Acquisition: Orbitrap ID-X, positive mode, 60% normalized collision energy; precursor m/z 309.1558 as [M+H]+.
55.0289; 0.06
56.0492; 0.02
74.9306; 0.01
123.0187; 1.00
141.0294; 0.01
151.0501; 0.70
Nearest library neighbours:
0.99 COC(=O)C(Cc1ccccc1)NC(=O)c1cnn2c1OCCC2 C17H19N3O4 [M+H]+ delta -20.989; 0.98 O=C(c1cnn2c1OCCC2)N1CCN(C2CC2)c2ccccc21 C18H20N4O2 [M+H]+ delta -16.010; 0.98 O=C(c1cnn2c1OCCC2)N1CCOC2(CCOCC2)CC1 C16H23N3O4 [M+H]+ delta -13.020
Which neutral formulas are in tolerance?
C14H20N4O4 (+0.2 ppm), C9H21ClN8O2 (+3.0 ppm), C7H17F5N8 (-3.6 ppm), C9H20F4N4O3 (+4.4 ppm); 13 CHNOPSFCl formulas within 5 ppm
Formula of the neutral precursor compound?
C14H20N4O4
Elucidated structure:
CCOC(=O)N1CCN(C(=O)c2cnn3c2OCCC3)CC1
